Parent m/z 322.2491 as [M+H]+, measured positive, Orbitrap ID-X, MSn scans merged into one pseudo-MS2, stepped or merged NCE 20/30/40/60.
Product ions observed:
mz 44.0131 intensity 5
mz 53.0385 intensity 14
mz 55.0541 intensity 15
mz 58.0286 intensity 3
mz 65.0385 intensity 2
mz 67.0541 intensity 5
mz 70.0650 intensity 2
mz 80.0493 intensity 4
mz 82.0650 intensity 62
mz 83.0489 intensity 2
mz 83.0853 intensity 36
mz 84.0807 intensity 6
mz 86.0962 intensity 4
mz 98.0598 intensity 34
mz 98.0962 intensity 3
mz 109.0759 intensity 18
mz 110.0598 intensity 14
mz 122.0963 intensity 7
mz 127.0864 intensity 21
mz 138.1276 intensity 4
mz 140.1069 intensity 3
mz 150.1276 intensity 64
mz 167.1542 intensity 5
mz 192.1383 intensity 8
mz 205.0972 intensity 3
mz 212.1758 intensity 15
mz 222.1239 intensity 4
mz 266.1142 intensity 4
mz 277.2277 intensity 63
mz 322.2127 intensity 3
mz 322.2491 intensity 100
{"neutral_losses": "CH3NO (formamide (or NH3 + CO)) to 277.2277", "formula": "C18H31N3O2", "smiles": "C1CC(C(N)=O)(N2CCCCC2)CCN1C(=O)C1CCCCC1", "name": "1'-(cyclohexylcarbonyl)-1,4'-bipiperidine-4'-carboxamide"}
